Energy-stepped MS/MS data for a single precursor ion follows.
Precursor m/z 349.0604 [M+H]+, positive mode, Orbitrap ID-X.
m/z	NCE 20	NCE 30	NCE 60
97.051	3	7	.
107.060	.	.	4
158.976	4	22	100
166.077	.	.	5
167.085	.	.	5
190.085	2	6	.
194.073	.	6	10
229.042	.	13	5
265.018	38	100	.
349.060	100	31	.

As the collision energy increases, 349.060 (C16H15Cl2N4O+) gives way to 158.976 (C7H5Cl2+) as the dominant ion.
formula	C16H14Cl2N4O
smiles	c1ccc(Cl)c(COc2cccc(CNc3ncn[nH]3)c2)c1Cl
